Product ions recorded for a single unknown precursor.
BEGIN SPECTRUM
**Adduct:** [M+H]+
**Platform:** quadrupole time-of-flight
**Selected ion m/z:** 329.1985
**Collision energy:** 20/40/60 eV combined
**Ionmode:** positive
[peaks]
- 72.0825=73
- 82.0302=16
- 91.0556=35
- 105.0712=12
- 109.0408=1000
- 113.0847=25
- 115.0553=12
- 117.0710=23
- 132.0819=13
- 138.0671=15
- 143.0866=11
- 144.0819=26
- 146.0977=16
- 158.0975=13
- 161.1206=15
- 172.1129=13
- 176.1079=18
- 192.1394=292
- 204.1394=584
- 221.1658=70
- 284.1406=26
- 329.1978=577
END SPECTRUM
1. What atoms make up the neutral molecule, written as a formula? C18H24N4O2
2. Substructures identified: amide; tertiary amine; benzene ring; morpholine; pyrazole
3. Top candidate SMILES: CCN1CCOC(CNC(=O)c2cn[nH]c2C)C1c1ccccc1
